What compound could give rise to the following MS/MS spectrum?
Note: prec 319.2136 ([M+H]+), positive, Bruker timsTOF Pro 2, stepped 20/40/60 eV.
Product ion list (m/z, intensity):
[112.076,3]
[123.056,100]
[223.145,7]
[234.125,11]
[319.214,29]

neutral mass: 318.2056
precursor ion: C17H27N4O2+
fragments: 234.125 C12H16N3O2+; 223.145 C12H19N2O2+; 123.056 C6H7N2O+
formula: C17H26N4O2
smiles: Cc1c(C(=O)N2CCC(C(=O)N3CCCCC3)CC2)cnn1C
